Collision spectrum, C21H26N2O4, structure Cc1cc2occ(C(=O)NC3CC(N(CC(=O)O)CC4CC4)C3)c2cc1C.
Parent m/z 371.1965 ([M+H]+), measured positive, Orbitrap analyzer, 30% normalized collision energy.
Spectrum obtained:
tall, >30%	173.0600 [C11H9O2+] 242.1180 [C15H16NO2+]
medium, 5-30%	55.0543 [C4H7+] 128.0708 [C6H10NO2+] 182.1179 [C10H16NO2+] 317.1501 [C17H21N2O4+]
short, <5%	125.0710 [C6H9N2O+] 271.1448 [C16H19N2O2+]
